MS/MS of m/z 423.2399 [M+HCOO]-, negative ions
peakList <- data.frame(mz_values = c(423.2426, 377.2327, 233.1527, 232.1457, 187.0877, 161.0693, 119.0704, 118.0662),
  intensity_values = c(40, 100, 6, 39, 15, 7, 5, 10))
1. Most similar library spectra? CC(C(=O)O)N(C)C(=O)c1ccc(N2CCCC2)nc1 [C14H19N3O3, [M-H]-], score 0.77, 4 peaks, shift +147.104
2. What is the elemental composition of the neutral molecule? C23H30N4O
3. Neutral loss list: CH2O2 (formic acid from the adduct) to 377.2327
4. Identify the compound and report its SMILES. O=C(NCC1NCCc2ccccc21)NC(CN1CCCC1)c1ccccc1
5. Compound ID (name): 1-[1-phenyl-2-(pyrrolidin-1-yl)ethyl]-3-[(1,2,3,4-tetrahydroisoquinolin-1-yl)methyl]urea
6. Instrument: Bruker timsTOF Pro 2
7. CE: stepped 20/40/60 eV
8. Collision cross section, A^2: 209.0
